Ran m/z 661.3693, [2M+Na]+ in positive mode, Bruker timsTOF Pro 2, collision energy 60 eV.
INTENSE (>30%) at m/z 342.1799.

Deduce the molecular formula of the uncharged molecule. C17H25N3O3. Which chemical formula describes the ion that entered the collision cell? C34H50N6NaO6+.
